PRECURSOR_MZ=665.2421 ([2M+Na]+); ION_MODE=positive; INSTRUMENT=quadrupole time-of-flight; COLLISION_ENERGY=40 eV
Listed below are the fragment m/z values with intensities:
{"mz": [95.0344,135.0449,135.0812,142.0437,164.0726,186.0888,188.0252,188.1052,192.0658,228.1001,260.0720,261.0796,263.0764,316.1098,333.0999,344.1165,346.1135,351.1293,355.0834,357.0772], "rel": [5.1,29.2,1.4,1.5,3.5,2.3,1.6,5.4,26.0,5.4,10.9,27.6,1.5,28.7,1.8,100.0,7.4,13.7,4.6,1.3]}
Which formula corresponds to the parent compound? C14H19N5O2S
Name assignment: N-[(4-ethoxyphenyl)methyl]-N-methyl-2-[(1-methyl-1H-1,2,3,4-tetrazol-5-yl)sulfanyl]acetamide
Can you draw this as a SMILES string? Cn1nnnc1SCC(=O)N(C)Cc1ccc(OCC)cc1
